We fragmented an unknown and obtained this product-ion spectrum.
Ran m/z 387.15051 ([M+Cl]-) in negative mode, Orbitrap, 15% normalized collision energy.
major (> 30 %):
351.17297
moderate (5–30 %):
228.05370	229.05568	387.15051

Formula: C18H28N2O3S
Smiles: CC1CCN(CCC2CCCN2S(=O)(=O)c2cccc(O)c2)CC1
